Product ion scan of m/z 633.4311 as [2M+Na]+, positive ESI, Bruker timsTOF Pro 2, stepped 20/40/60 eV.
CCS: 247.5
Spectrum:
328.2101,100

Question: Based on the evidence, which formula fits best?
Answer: C16H27N5O
Question: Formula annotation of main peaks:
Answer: 328.2101 C16H27N5NaO+
